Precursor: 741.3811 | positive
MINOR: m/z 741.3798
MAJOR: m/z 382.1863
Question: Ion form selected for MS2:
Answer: [2M+Na]+
Question: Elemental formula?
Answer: C18H25N5O3
Question: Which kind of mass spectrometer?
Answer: Bruker timsTOF Pro 2
Question: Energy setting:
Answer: 20 eV
Question: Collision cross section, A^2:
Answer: 264.3
